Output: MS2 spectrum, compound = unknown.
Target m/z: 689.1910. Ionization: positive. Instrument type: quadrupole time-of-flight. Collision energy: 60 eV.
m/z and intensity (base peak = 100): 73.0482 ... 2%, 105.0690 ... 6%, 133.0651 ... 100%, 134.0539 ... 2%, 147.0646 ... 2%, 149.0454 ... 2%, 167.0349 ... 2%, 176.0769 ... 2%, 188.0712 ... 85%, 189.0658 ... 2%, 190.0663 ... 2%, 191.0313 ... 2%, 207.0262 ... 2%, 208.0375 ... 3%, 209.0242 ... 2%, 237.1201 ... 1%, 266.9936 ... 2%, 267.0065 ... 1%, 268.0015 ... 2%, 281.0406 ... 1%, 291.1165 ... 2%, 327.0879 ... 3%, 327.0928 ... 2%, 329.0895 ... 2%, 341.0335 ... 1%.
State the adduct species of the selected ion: [2M+H]+. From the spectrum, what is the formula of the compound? C18H17ClN2O3. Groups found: alcohol; methoxy; aniline nitrogen; benzene ring; aryl chloride. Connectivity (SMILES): COc1cccc(-c2cnc(CNc3cc(CO)ccc3Cl)o2)c1.
